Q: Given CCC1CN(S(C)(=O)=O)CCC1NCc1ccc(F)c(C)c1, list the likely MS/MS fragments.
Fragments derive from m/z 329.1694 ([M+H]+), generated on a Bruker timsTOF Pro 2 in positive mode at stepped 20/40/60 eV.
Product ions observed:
      Peak        m/z  Rel. Int.        ion
===========================================
         1    77.0387       0.07      C6H5+
         2   103.0545       0.07      C8H7+
         3   123.0611       1.00     C8H8F+
         4   329.1701       0.17 C16H26FN2O2S+
